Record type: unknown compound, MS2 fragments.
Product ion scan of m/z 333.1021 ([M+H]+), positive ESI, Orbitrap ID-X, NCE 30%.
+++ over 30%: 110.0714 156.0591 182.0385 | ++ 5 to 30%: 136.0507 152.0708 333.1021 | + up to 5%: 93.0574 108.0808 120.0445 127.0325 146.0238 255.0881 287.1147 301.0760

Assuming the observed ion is [M+H]+, M is 333.1021 - 1.0073 = 332.0948 Da.
Accurate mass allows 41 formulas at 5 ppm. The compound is C15H16N4O3S (+1.5 ppm, 10 rings plus double bonds).
Annotated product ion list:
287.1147 C14H15N4O3+, loss of CH2S
182.0385 C7H8N3OS+, loss of C8H9NO2
156.0591 C6H10N3S+, loss of C9H7NO3
152.0708 C8H10NO2+, loss of C7H7N3OS
136.0507 C6H6N3O+, loss of C9H11NO2S
120.0445 C7H6NO+, loss of C8H11N3O2S
110.0714 C5H8N3+, loss of C10H9NO3S
Fragments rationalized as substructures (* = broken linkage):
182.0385 *C(=O)Nc1c2c(nn1C)CSC2
156.0591 *Nc1c2c(nn1C)CSC2
152.0708 *Nc1ccc(C(=O)OC)cc1
The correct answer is methyl 4-{[(2-methyl-2,6-dihydro-4H-thieno[3,4-c]pyrazol-3-yl)carbamoyl]amino}benzoate, C15H16N4O3S, SMILES c1(NC(=O)Nc2c3c(nn2C)CSC3)ccc(C(=O)OC)cc1.
